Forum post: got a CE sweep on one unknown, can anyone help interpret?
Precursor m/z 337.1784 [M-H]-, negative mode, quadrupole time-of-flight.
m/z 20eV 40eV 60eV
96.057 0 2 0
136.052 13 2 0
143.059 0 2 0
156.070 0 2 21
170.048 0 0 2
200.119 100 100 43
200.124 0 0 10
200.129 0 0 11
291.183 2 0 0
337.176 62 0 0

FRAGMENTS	200.119 C12H14N3-, 156.070 C10H8N2-, 136.052 C6H6N3O-
FORMULA	C18H22N6O
SMILES	Cc1n[nH]c(C)c1NC(=O)N1CCC(c2c[nH]c3ncccc23)CC1
